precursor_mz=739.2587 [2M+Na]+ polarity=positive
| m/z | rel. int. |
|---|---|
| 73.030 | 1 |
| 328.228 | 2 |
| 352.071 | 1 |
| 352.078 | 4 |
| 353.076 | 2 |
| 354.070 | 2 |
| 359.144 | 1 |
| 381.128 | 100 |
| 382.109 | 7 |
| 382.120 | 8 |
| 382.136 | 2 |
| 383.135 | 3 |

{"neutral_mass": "358.1351", "formula": "C19H22N2O3S", "smiles": "CNS(=O)(=O)c1ccc(C(=O)N2CC(C(C)C)c3ccccc32)cc1", "instrument": "Bruker timsTOF Pro 2", "collision_energy": "40 eV", "ccs": "280.4"}
